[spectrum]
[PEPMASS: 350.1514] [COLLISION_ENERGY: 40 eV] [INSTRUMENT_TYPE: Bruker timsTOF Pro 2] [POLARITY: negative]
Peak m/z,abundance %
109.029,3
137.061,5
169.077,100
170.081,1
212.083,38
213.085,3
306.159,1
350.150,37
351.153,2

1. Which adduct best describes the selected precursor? [M-H]-
2. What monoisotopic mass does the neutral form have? 351.1583
3. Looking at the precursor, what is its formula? C20H20N3O3-
4. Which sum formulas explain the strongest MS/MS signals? 212.083 C12H10N3O-; 169.077 C11H9N2-; 137.061 C8H9O2-
5. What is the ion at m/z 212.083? C12H10N3O-
6. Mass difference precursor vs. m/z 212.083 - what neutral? C8H10O2
7. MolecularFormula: C20H21N3O3
8. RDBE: 12
9. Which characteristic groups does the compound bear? carboxylic acid, amide, benzene ring, pyrimidine
10. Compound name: rac-(1R,2S,3R,4S)-3-(4-methyl-2-phenylpyrimidine-5-amido)bicyclo[2.2.1]heptane-2-carboxylic acid
11. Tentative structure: Cc1nc(-c2ccccc2)ncc1C(=O)NC1C2CCC(C2)C1C(=O)O
